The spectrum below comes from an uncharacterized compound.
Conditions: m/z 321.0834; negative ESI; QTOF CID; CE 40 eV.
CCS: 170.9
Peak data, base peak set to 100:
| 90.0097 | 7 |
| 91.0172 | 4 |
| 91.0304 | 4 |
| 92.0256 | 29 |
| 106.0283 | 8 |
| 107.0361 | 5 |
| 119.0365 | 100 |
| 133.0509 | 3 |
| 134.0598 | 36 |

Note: [M-H]- assumed; M = 321.0834 + 1.0073 = 322.0907 Da.
Elemental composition C14H15FN4O2S (+2.2 ppm, RDBE 9), picked from 74 formulas within 10 ppm.
Main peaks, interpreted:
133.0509 C6H5N4-, loss of C8H9FO2S
119.0365 C5H3N4-, loss of C9H11FO2S
107.0361 C4H3N4-, loss of C10H11FO2S
92.0256 C4H2N3-, loss of C10H12FNO2S
91.0304 C5H3N2-, loss of C9H11FN2O2S
90.0097 C4N3-, loss of C10H14FNO2S
Putative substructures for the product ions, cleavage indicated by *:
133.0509 *Nc1c(C#N)cnn1CC
119.0365 *Cn1ncc(C#N)c1N*
107.0361 *Nc1c(C#N)cnn1*
92.0256 *c1c(C#N)cnn1*
Assigned: N-(4-cyano-1-ethyl-1H-pyrazol-5-yl)-1-(3-fluoro-4-methylphenyl)methanesulfonamide / C14H15FN4O2S / CCn1ncc(C#N)c1NS(=O)(=O)Cc1ccc(C)c(F)c1
